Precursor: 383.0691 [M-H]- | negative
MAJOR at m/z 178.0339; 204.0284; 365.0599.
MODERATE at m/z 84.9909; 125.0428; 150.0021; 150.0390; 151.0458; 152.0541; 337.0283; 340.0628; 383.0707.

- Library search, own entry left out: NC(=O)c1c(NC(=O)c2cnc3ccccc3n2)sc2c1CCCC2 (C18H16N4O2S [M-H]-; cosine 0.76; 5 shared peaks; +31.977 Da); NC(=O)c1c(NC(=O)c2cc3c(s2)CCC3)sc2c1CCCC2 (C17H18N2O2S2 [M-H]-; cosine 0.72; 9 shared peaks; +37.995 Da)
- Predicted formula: C17H15F3N2O3S
- Loss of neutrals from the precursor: H2O (water) to 365.0599; CHNO (isocyanic acid) to 340.0628
- how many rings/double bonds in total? 10
- What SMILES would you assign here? NC(=O)c1c(NC(=O)c2ccc(OC(F)(F)F)cc2)sc2c1CCCC2
- Instrument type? Bruker timsTOF Pro 2
- Energy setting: 40 eV
- Collision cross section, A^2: 186.5
